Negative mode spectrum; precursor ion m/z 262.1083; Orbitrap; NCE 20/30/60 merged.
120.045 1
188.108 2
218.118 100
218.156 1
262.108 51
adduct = [M-H]-
neutral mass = 263.1158
formula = C14H17NO4
fragments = 218.118 C13H16NO2-
neutral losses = CO2 (carbon dioxide) to 218.118
smiles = CC1(C)OCCC1NC(=O)c1ccc(C(=O)O)cc1
